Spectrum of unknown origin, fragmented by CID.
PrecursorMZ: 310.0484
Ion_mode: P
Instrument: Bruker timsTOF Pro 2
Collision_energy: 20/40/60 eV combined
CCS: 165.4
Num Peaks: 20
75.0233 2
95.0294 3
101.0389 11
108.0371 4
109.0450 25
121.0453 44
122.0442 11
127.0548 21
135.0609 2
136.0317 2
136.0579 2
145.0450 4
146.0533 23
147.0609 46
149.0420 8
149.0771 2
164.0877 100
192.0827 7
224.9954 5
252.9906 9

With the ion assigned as [M+H]+, the free molecule has mass 310.0484 - 1.0073 = 309.0411.
Of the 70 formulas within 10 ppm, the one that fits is C13H12FN3OS2 (+1.8 ppm, RDBE 9).
MS2 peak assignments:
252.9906 C10H6FN2OS2+, loss of C3H7N
192.0827 C11H11FNO+, loss of C2H2N2S2
164.0877 C10H11FN+, loss of C3H2N2OS2
121.0453 C8H6F+, loss of C5H7N3OS2
109.0450 C7H6F+, loss of C6H7N3OS2; fluorobenzyl
Matched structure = N-cyclopropyl-2-(4-fluorophenyl)-2-(1,3,4-thiadiazol-2-ylsulfanyl)acetamide, C13H12FN3OS2, C1CC1NC(=O)C(Sc1nncs1)c1ccc(F)cc1
